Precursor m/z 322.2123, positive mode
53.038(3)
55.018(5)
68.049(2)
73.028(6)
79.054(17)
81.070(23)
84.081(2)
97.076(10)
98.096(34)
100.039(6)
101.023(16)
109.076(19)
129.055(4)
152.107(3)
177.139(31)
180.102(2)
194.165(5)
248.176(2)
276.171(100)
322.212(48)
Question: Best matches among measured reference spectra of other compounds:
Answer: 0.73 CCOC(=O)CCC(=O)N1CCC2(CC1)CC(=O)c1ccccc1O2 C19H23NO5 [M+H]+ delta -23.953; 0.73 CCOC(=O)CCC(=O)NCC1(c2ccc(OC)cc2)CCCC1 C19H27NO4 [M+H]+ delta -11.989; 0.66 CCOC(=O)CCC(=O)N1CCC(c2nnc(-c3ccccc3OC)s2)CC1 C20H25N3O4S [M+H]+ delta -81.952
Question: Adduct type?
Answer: [M+H]+
Question: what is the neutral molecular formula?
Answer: C17H27N3O3
Question: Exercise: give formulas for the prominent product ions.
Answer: 276.171 C15H22N3O2+, 177.139 C11H17N2+, 109.076 C6H9N2+, 101.023 C4H5O3+, 98.096 C6H12N+, 97.076 C5H9N2+, 81.070 C6H9+, 79.054 C6H7+
Question: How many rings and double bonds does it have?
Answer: 6
Question: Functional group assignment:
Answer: ester; amide; piperidine; pyrazole
Question: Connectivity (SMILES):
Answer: CCOC(=O)CCC(=O)N1CCC(Cn2nc(C)cc2C)CC1
Question: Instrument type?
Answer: Orbitrap ID-X, MSn scans merged into one pseudo-MS2
Question: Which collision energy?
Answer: NCE 20/30/40/60 merged
